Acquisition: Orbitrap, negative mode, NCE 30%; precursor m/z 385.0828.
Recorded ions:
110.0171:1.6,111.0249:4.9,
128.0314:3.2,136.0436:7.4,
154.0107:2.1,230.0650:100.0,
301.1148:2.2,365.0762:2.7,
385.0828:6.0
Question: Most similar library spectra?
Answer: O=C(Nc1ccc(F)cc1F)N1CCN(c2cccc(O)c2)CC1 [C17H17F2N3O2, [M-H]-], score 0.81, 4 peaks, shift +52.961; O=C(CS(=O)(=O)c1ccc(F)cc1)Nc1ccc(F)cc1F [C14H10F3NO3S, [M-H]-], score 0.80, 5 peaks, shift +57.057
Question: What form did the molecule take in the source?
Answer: [M-H]-
Question: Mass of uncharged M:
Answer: 386.0912
Question: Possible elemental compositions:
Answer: C11H19FN4O8S (-1.8 ppm), C8H16F5N6O4P (+2.6 ppm), C17H17F3N2O3S (-2.9 ppm), C9H18F4N4O6S (+4.6 ppm); 93 CHNOPSFCl formulas within 5 ppm
Question: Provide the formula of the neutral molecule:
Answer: C17H17F3N2O3S
Question: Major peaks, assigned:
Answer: 136.0436 C4H10NO2S-; 128.0314 C6H4F2N-
Question: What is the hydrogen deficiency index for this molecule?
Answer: 9
Question: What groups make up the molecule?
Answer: amide; sulfonamide; benzene ring; aryl fluoride
Question: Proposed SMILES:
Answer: c1c(NC(=O)c2cc(S(=O)(=O)NC(C)CC)ccc2F)ccc(F)c1F
